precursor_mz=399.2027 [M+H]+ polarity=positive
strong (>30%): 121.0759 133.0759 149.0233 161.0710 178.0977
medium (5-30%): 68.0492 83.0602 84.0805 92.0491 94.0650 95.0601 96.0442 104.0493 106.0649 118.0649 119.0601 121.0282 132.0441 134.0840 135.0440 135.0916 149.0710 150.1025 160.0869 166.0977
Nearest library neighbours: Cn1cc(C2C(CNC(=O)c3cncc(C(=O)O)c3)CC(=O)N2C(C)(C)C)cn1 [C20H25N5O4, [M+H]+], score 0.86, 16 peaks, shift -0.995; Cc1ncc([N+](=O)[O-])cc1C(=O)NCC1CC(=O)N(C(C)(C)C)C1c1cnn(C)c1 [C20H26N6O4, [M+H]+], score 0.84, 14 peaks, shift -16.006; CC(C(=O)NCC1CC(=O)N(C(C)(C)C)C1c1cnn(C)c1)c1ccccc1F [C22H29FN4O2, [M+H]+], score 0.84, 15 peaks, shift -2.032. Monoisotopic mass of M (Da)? 398.1954. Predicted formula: C21H26N4O4. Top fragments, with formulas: 161.0710 C9H9N2O+; 133.0759 C8H9N2+; 121.0759 C7H9N2+. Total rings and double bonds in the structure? 11. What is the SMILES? C1(CNC(=O)c2cccc(C(=O)O)c2)CC(=O)N(C(C)(C)C)C1c1cnn(C)c1. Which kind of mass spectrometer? Orbitrap ID-X. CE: NCE 60%.
